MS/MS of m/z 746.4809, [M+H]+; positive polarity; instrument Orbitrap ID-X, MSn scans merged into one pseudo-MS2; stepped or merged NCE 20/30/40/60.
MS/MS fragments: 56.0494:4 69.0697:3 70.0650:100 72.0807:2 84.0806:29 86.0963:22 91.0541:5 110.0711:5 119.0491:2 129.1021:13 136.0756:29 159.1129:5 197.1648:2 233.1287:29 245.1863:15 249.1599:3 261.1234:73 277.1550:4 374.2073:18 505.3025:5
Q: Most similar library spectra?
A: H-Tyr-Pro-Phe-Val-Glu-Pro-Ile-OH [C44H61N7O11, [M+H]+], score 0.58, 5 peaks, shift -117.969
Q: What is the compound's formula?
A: C38H63N7O8
Q: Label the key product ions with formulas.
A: 374.2073 C20H28N3O4+; 261.1234 C14H17N2O3+; 245.1863 C12H25N2O3+; 233.1287 C13H17N2O2+; 136.0756 C8H10NO+; 86.0963 C5H12N+; 84.0806 C5H10N+; 70.0650 C4H8N+
Q: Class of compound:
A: Amino acids, peptides, and analogues
Q: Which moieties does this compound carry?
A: carboxylic acid, amide, phenol, primary amine, benzene ring, pyrrolidine
Q: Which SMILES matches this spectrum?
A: CC(CC)C(NC(=O)C(Cc1ccc(O)cc1)NC(=O)C1CCCN1C(=O)C(NC(=O)C(N)CCCCN)C(C)CC)C(=O)NC(CC(C)C)C(=O)O
Q: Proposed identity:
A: Neuromedin N
